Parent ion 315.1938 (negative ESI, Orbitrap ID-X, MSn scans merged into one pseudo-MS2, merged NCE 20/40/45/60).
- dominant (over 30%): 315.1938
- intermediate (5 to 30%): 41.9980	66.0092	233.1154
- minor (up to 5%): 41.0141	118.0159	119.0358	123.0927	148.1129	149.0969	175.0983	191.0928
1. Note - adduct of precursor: [M-H]-
2. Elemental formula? C16H24N6O
3. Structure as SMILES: C1CCCN(c2nc3nonc3nc2N2CCCCCC2)CC1
4. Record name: 5,6-di(1-azepanyl)[1,2,5]oxadiazolo[3,4-b]pyrazine
